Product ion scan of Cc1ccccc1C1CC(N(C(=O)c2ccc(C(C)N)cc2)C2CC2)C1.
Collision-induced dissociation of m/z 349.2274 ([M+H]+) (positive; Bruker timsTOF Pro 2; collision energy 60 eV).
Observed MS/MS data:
77.0393;44 79.0548;10 91.0548;35 103.0550;26 104.0500;12 105.0342;91 105.0578;66 105.0706;100 115.0550;52 117.0706;35 119.0497;3 120.0817;11 127.0552;9 128.0628;31 129.0708;57 130.0763;81 133.0530;27 143.0864;9 145.1019;14 148.0769;12
Collision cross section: 195.0
